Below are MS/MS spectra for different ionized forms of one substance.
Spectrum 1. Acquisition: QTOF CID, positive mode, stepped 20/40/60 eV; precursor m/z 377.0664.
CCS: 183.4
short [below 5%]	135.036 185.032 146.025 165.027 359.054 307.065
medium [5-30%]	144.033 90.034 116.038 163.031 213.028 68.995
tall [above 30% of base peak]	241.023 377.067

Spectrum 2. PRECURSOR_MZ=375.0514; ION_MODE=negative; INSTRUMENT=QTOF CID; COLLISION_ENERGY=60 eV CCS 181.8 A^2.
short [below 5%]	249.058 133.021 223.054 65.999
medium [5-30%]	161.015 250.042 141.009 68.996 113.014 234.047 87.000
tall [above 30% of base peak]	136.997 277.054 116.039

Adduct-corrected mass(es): 376.0591 from 377.0664 as [M+H]+, 376.0587 from 375.0514 as [M-H]-.
Identify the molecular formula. C17H8F4N4O2
Annotated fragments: from the [M+H]+ precursor, 241.023 C10H4F3N2O2+, 185.032 C8H4F3N2+, 135.036 C7H4FN2+, 90.034 C6H4N+, 68.995 CF3+
Annotated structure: c1cc(-c2noc(C(F)(F)F)n2)ccc1C(=O)Nc1cccc(F)c1C#N
